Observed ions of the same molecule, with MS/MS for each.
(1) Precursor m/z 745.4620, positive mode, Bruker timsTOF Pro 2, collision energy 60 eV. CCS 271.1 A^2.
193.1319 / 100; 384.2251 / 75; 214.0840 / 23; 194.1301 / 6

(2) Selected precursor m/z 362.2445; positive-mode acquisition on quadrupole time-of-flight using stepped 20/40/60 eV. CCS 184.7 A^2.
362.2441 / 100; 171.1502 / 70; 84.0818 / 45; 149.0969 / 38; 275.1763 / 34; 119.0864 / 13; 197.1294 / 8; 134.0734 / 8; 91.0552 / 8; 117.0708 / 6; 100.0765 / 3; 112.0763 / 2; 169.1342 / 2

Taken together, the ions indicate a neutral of 361.2364 from 745.4620 as [2M+Na]+, 361.2372 from 362.2445 as [M+H]+.
{"formula": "C20H31N3O3", "fragments": "from the [2M+Na]+ precursor, 384.2251 C20H31N3NaO3+, 214.0840 C11H13NNaO2+, 194.1301 C10H16N3O+, 193.1319 C9H18N2NaO+", "smiles": "COc1ccc(C)cc1CCNC(=O)N1CCCC1CN1CCOCC1", "name": "(2S)-N-[2-(2-methoxy-5-methylphenyl)ethyl]-2-[(morpholin-4-yl)methyl]pyrrolidine-1-carboxamide"}
